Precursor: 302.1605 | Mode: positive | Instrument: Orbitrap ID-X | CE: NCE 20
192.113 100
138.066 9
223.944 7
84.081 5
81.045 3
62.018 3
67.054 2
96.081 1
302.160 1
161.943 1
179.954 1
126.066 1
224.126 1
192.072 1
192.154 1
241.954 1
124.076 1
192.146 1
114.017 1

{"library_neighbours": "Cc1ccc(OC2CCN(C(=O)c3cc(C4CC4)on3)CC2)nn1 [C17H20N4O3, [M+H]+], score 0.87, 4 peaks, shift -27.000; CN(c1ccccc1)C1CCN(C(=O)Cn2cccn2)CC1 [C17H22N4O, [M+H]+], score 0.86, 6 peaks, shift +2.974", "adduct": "[M+H]+", "neutral_mass": "301.1539", "candidate_formulas": "C15H19N5O2 (-2.2 ppm), C14H23NO6 (+2.3 ppm), C7H21ClFN9O (-3.1 ppm); 10 CHNOPSFCl formulas within 5 ppm", "formula": "C15H19N5O2", "smiles": "Cc1ccc(OC2CCCN(C(=O)Cn3cccn3)C2)nn1"}
